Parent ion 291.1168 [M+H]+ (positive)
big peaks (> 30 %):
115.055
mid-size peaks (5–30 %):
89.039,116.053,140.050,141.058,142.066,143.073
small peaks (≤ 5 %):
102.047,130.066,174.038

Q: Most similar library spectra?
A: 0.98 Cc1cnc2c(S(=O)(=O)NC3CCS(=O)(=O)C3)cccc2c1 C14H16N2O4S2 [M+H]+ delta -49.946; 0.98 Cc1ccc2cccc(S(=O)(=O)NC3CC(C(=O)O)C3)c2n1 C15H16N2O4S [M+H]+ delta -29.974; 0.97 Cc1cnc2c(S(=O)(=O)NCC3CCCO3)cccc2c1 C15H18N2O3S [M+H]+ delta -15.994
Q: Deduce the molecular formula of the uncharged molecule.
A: C15H18N2O2S
Q: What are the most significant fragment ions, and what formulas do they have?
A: 143.073 C10H9N+, 142.066 C10H8N+, 141.058 C10H7N+
Q: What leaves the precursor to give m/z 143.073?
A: C5H10NO2S
Q: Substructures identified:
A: sulfonamide; benzene ring; pyridine
Q: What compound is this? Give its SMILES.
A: N(C)(CC1CC1)S(=O)(=O)c1cccc2cc(C)cnc12
Q: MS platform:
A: Bruker timsTOF Pro 2
Q: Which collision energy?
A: 60 eV
Q: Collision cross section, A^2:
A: 164.7
